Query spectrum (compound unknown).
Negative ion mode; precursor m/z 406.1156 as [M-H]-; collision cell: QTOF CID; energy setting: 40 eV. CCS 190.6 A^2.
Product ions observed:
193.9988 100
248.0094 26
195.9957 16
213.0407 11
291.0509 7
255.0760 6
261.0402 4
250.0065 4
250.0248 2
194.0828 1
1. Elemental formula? C17H21ClF3N3O3
2. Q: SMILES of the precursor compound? CC(C(=O)Nc1ccc(Cl)c(C(F)(F)F)c1)N(C)CC(=O)N1CCOCC1
